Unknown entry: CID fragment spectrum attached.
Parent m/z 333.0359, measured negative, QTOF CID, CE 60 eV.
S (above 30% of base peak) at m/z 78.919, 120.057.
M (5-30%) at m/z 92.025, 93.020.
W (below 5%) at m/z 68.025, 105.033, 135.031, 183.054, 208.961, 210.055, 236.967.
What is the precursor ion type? [M-H]-
Anyone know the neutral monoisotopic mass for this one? 334.0429
Major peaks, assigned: 135.031 C5H3N4O-; 120.057 C6H6N3-; 93.020 C3HN4-; 92.025 C4H2N3-; 78.919 Br-
Suggest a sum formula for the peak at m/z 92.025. C4H2N3-
Give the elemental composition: C14H15BrN4O
Molecule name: 3-bromo-4-methyl-N-[1-(4H-1,2,4-triazol-3-yl)cyclobutyl]benzamide
Structure, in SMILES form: Cc1ccc(C(=O)NC2(c3nnc[nH]3)CCC2)cc1Br
